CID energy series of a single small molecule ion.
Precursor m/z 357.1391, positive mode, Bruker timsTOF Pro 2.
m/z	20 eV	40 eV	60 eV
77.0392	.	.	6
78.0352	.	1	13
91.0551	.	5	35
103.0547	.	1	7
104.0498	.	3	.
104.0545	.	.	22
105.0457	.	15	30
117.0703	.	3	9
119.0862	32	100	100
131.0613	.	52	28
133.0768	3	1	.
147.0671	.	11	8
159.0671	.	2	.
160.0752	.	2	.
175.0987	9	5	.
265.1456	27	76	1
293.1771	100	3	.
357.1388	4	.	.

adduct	[M+H]+
formula	C18H20N4O2S
smiles	CCn1c(-c2ccccn2)nnc1S(=O)(=O)Cc1ccc(C)c(C)c1
name	2-{5-[(3,4-dimethylphenyl)methanesulfonyl]-4-ethyl-4H-1,2,4-triazol-3-yl}pyridine
